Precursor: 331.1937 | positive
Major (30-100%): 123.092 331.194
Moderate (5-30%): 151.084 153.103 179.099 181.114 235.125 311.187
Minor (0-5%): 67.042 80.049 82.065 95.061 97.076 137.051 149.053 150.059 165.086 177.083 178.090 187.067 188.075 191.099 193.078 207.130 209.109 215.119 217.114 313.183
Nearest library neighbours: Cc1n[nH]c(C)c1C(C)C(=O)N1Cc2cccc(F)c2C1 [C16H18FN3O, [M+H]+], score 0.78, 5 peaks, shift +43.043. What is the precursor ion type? [M+H]+. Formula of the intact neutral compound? C18H23FN4O. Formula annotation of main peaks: 313.183 C18H22FN4+, 311.187 C18H23N4O+, 235.125 C13H16FN2O+, 187.067 C11H8FN2+, 181.114 C10H14FN2+, 179.099 C10H12FN2+, 153.103 C8H13N2O+, 150.059 C8H7FN2+. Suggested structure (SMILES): Cc1cc(C)n(C(C)C(=O)Nc2c(F)cccc2N2CCCC2)n1. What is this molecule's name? 2-(3,5-dimethyl-1H-pyrazol-1-yl)-N-[2-fluoro-6-(pyrrolidin-1-yl)phenyl]propanamide. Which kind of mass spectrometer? Bruker timsTOF Pro 2. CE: 20/40/60 eV combined. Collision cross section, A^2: 176.8.
